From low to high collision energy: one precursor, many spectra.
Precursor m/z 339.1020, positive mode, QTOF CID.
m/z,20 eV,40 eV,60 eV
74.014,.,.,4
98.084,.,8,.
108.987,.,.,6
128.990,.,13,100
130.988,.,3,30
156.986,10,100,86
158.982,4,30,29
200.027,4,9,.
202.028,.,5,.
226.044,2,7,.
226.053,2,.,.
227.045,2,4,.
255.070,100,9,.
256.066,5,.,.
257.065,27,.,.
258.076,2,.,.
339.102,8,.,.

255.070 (C12H13ClFN2O+) dominates at low energy and 128.990 (C6H3ClF+) at high energy.
How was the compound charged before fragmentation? [M+H]+. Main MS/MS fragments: 255.070 C12H13ClFN2O+; 156.986 C7H3ClFO+; 128.990 C6H3ClF+. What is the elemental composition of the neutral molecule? C15H16ClFN4O2. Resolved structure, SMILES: Cc1nc(CN2CCN(C(=O)c3ccc(Cl)c(F)c3)CC2)no1.
